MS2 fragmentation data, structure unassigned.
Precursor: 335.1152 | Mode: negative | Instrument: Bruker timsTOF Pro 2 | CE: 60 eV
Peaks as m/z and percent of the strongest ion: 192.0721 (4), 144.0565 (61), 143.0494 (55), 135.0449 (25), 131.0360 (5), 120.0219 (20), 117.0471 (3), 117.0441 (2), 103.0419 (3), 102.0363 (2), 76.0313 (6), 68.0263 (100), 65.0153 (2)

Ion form [M+HCOO]-; neutral M computed as 335.1152 - 44.9982 = 290.1170.
Mass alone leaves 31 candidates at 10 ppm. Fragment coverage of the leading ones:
C14H15FN4O2 -3.1 ppm, 100%
C15H19N2O2P -4.9 ppm, 100%
C12H14F4N4 +5.3 ppm, 100%
C16H19ClN2O -5.5 ppm, 100%
C10H11FN10 +6.1 ppm, 100%
No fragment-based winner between C14H15FN4O2 and C12H14F4N4; C14H15FN4O2 is assigned (-3.1 ppm, RDBE 9).
The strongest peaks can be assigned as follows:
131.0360 C6H3N4-, loss of C9H13FO4
68.0263 C2H2N3-, loss of C13H14FNO4
Structural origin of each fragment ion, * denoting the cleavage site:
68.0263 *n1ccnn1
The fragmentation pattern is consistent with O=C(c1ccc(O)cc1F)N1CCC(n2ccnn2)CC1, formula C14H15FN4O2.
